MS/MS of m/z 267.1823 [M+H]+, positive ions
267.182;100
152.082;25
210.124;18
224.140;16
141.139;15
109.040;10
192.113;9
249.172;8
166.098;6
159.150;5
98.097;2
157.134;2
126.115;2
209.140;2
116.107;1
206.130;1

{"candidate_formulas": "C10H23FN4O3 (-1.5 ppm), C13H22N4O2 (+2.8 ppm), C12H27ClN2O2 (-4.1 ppm), C8H23ClN8 (+6.0 ppm), C12H26O6 (+7.8 ppm); 7 CHNOPSFCl formulas within 10 ppm", "formula": "C13H22N4O2", "fragments": "224.140 C11H18N3O2+, 210.124 C10H16N3O2+, 152.082 C7H10N3O+, 141.139 C8H17N2+, 109.040 C5H5N2O+", "rdbe": "5", "smiles": "Cc1cc(C(=O)N2CCN(CC(C)O)CC2C)[nH]n1", "instrument": "Bruker timsTOF Pro 2", "collision_energy": "20 eV", "ccs": "164.9"}
